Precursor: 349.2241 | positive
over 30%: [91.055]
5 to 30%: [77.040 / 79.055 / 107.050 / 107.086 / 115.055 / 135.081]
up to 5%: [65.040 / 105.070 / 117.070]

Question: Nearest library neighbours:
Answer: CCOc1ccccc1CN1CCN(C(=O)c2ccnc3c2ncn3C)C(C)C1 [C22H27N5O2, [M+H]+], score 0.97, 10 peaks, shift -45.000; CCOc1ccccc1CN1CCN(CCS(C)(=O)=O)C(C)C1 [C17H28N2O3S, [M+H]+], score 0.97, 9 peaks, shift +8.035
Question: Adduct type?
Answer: [M+H]+
Question: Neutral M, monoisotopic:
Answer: 348.2161
Question: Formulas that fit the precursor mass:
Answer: C11H28N10OS (0.0 ppm), C18H28N4O3 (+2.0 ppm), C17H33ClN2O3 (-3.3 ppm), C13H26F2N8O (-8.4 ppm), C16H27F3N4O (+9.0 ppm); 22 CHNOPSFCl formulas within 10 ppm
Question: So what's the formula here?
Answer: C18H28N4O3
Question: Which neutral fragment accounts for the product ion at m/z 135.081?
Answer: C9H18N4O2
Question: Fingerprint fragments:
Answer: 91.055 = benzyl/tropylium; 77.040 = phenyl
Question: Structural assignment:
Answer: CCOc1ccccc1CN1CCN(C(=O)CNC(=O)NC)C(C)C1
Question: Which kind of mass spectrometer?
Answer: Bruker timsTOF Pro 2
Question: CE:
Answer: 60 eV
Question: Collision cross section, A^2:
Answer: 182.5
